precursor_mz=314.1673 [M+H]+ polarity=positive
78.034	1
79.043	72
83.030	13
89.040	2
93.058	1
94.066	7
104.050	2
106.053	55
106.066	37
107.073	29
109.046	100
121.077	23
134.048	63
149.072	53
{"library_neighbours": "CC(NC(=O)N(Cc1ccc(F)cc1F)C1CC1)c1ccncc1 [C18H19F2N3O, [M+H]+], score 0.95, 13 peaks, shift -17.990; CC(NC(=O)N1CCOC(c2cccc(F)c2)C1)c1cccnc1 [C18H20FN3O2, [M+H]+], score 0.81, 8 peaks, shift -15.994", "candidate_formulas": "C12H28ClN3O2S (+3.0 ppm), C18H20FN3O (+3.1 ppm), C13H23N5O2S (+8.9 ppm), C17H28ClNS (-9.8 ppm); 27 CHNOPSFCl formulas within 10 ppm", "formula": "C18H20FN3O", "smiles": "CC(NC(=O)N(Cc1ccccc1F)C1CC1)c1ccncc1", "name": "3-cyclopropyl-3-[(2-fluorophenyl)methyl]-1-[1-(pyridin-4-yl)ethyl]urea", "instrument": "Bruker timsTOF Pro 2", "collision_energy": "60 eV", "ccs": "175.9"}
